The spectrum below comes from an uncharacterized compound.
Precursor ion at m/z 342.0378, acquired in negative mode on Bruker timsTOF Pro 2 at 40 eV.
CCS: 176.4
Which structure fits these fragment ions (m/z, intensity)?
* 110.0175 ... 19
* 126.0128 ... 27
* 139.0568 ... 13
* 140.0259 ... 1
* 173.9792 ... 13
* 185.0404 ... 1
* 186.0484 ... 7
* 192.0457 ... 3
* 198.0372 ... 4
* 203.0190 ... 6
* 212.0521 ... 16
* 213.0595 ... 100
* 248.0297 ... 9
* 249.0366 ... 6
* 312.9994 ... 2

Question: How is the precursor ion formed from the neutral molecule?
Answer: [M-H]-
Question: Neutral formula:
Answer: C15H15ClFNO3S
Question: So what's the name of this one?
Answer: N-(3-chloro-2-methylphenyl)-3-ethoxy-4-fluorobenzene-1-sulfonamide
Question: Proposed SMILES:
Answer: CCOc1cc(S(=O)(=O)Nc2cccc(Cl)c2C)ccc1F
